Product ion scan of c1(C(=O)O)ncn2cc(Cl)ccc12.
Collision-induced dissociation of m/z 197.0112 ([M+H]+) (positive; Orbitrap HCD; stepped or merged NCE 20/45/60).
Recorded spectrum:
M/Z: 197.0111, 123.9949, 169.0164, 179.0007, 151.0057, 116.0369, 86.0035, 125.0103, 72.9839
Relative intensity: 100, 65, 22, 18, 15, 10, 7, 3, 2
label: C8H6ClN2O2+, -, C7H6ClN2O+, C8H4ClN2O+, C7H4ClN2+, C7H4N2+, -, -, -
